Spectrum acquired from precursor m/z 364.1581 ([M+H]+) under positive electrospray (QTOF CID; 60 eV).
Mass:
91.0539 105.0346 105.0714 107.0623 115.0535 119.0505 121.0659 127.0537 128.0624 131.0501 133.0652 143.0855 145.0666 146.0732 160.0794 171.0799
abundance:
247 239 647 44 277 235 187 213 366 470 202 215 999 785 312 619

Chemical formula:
C19H25NO4S
Report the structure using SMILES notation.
C=CCN(C(=O)C1CC(C)(C)Oc2ccccc21)C1CCS(=O)(=O)C1
